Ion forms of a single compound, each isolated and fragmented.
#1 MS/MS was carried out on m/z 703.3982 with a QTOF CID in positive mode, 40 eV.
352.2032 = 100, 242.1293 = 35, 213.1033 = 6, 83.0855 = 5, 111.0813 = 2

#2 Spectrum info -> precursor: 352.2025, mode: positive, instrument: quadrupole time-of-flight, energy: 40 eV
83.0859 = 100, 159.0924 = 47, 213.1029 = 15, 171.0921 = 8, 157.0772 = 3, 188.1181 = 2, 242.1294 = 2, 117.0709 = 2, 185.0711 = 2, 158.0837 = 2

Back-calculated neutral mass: 351.1955 from 703.3982 as [2M+H]+, 351.1952 from 352.2025 as [M+H]+.
Formula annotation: C21H25N3O2. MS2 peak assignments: from the [M+H]+ precursor, 213.1029 C13H13N2O+, 171.0921 C11H11N2+, 159.0924 C10H11N2+, 83.0859 C6H11+. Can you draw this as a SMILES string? O=C(C1CCCCC1)N1CC(c2nc(-c3ccc4c(c3)CCC4)no2)C1.
